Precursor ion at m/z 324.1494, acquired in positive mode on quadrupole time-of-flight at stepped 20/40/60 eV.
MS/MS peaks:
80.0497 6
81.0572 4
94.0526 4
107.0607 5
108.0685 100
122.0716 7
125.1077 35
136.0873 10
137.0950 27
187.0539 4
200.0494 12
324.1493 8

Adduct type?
[M+H]+
Exact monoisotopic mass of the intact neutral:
323.1416
Top-ranked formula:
C14H21N5O2S
Elucidated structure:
CCn1nc(C)c(S(=O)(=O)Nc2cccnc2N(C)C)c1C
So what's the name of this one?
N-[2-(dimethylamino)pyridin-3-yl]-1-ethyl-3,5-dimethyl-1H-pyrazole-4-sulfonamide
